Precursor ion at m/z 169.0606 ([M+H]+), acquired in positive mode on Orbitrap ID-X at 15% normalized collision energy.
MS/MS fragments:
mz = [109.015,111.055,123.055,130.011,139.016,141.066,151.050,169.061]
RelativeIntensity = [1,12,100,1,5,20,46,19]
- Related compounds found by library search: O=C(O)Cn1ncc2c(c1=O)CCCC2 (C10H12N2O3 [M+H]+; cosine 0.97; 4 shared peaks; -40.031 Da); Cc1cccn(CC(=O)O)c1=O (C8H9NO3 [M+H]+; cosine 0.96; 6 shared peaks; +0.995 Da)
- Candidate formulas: C5H10F2N2S (+0.3 ppm), C7H8N2O3 (-1.0 ppm)
- Molecular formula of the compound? C7H8N2O3
- Groups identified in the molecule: carboxylic acid
- Suggested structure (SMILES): Cc1ccc(=O)n(CC(=O)O)n1
